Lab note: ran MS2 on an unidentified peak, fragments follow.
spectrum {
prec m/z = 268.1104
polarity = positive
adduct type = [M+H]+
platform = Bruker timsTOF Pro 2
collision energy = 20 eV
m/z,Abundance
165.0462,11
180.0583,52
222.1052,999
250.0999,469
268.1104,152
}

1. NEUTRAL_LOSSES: H2O (water) to 250.0999
2. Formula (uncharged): C14H18ClNO2
3. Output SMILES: N1(C(=O)C(C)(C)O)CCC(c2ccc(Cl)cc2)C1
